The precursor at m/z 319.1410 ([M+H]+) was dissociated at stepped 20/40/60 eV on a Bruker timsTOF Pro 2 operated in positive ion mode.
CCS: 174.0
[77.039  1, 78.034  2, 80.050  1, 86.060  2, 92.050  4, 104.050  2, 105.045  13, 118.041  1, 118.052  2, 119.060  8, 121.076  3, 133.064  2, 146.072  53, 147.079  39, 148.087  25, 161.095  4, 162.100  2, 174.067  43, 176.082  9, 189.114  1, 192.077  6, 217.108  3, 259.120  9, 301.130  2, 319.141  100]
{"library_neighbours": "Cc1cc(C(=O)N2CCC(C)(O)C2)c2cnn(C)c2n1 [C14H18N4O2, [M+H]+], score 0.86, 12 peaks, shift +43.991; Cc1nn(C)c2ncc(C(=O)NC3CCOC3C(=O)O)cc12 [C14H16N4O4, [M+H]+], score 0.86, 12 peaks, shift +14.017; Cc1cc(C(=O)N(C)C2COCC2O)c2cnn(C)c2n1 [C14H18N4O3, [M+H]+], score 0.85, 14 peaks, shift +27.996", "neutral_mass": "318.1328", "formula": "C15H18N4O4", "fragments": "174.067 C9H8N3O+; 148.087 C8H10N3+; 146.072 C8H8N3+", "smiles": "Cc1cc(C(=O)N2CCOCC2CC(=O)O)c2cnn(C)c2n1"}
